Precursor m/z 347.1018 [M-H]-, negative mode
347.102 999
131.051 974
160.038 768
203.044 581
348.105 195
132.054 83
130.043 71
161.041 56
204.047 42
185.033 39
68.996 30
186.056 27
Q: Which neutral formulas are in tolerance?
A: C13H27ClFO3PS (-0.1 ppm), C14H27Cl2FO2S (-0.6 ppm), C18H15F3N2O2 (+1.5 ppm), C17H20ClF3O2 (-3.8 ppm), C13H24ClF2O4P (+6.3 ppm); 99 CHNOPSFCl formulas within 10 ppm
Q: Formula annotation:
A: C18H15F3N2O2
Q: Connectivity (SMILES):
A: c1cccc2cc(CCNC(=O)c3ccc(C(F)(F)F)nc3C)oc12
Q: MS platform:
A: Bruker timsTOF Pro 2
Q: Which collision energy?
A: 20/40/60 eV combined
Q: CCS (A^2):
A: 183.7
